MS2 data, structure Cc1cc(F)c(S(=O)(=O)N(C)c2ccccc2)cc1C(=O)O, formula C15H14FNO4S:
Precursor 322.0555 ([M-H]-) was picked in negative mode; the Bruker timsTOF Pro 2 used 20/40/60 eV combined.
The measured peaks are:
106.0670[100];172.0002[75];278.0666[49];108.0387[43];170.0285[39];322.0572[14];214.1039[11];124.0331[7]
CCS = 170.4
